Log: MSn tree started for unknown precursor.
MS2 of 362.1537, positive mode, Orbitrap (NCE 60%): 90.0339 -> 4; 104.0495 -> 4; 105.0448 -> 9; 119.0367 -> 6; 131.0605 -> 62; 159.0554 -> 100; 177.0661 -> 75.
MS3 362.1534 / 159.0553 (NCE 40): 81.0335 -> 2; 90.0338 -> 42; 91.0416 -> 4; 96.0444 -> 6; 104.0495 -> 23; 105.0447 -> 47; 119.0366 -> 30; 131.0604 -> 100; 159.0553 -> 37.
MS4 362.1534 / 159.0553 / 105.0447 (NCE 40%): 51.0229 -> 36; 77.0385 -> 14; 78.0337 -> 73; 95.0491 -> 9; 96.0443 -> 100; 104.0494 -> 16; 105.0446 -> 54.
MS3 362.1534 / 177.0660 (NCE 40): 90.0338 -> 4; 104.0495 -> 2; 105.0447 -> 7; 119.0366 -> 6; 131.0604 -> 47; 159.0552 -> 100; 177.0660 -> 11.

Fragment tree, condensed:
C18H24N3O3S+, minus C9H17NO2S gives C9H7N2O+, minus C3H2O gives C6H5N2+
Adduct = [M+H]+
Formula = C18H23N3O3S
Smiles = Cc1nc(C(=O)N2CCS(=O)(=O)C3(CCCCC3)C2)c2ccccn12
